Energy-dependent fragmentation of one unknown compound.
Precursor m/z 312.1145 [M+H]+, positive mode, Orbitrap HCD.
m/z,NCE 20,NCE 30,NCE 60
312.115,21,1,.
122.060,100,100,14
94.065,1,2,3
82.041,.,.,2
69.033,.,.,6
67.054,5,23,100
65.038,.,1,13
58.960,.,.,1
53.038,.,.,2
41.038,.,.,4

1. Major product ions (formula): 122.060 C7H8NO+
2. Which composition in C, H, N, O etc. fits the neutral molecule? C17H14FN3O2
3. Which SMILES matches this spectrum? O=c1ccc(-c2ccccc2F)nn1Cc1ncc(C2CC2)o1
